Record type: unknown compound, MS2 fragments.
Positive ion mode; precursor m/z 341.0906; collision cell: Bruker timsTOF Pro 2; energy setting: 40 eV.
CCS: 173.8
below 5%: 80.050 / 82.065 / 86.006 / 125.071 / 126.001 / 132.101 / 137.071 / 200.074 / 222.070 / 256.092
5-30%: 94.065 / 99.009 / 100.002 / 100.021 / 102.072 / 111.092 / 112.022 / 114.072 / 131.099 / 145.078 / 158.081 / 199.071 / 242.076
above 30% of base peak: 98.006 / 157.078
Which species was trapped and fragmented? [M+H]+
Give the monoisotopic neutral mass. 340.0828
Composition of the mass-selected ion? C14H18FN4OS2+
Which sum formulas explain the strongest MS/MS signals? 199.071 C9H12FN2S+, 157.078 C7H10FN2O+, 131.099 C6H12FN2+, 114.072 C6H9FN+, 112.022 C5H6NS+, 102.072 C5H9FN+, 98.006 C4H4NS+, 94.065 C6H8N+
Determine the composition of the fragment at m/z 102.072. C5H9FN+
Product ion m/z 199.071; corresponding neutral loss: C5H6N2OS
Molecular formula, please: C14H17FN4OS2
double_bond_equivalents: 8
Groups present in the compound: tertiary amine, urea, pyrrolidine, thiophene, thiazole
Putative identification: 3-{[(2S,4S)-4-fluoro-1-[(1,3-thiazol-2-yl)methyl]pyrrolidin-2-yl]methyl}-1-(thiophen-3-yl)urea
Predicted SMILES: O=C(NCC1CC(F)CN1Cc1nccs1)Nc1ccsc1
